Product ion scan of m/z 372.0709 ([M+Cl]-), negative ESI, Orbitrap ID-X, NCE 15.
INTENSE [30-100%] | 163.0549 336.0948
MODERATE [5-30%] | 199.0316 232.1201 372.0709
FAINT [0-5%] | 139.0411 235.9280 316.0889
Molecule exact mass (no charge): 337.1020. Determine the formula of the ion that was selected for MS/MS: C11H17ClF2N5O3S-. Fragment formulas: 336.0948 C11H16F2N5O3S-, 316.0889 C11H15FN5O3S-, 163.0549 C5H11N2O2S-. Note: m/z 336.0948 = C11H16F2N5O3S-. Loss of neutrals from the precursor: ClH (hydrogen chloride) to 336.0948. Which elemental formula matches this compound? C11H17F2N5O3S. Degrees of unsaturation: 5. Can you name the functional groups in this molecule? sulfonamide, urea, pyrrolidine, pyrazole. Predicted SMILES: CNS(=O)(=O)C1CCN(C(=O)Nc2cnn(C)c2C(F)F)C1.
